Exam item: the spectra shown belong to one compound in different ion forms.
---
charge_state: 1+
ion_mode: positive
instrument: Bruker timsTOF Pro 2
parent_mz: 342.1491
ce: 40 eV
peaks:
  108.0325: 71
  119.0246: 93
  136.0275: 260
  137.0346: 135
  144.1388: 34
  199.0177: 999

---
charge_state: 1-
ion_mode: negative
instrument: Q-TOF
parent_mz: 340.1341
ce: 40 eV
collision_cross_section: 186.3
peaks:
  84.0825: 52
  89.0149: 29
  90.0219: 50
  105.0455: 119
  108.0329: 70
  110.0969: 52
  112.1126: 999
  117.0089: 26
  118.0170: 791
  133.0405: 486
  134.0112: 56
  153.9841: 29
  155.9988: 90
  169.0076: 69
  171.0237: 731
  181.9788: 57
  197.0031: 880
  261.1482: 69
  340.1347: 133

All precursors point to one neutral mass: 341.1418 from 342.1491 as [M+H]+; 341.1414 from 340.1341 as [M-H]-.
Question: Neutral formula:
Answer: C15H23N3O4S
Question: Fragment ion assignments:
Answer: from the [M+H]+ precursor, 144.1388 C8H18NO+; 119.0246 C6H3N2O+; 108.0325 C5H4N2O+
Question: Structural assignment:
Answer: CC(C)C1CN(C(=O)Nc2ccc(S(C)(=O)=O)nc2)CCCO1
